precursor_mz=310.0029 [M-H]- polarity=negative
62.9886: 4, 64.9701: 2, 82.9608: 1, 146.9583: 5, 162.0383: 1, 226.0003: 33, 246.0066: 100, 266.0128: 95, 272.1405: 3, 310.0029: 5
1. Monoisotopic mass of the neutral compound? 311.0098
2. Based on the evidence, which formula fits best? C10H11F2NO4S2
3. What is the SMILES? O=C(O)C1CN(S(=O)(=O)c2ccsc2)CCC1(F)F
4. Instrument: Orbitrap ID-X
5. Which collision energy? NCE 20
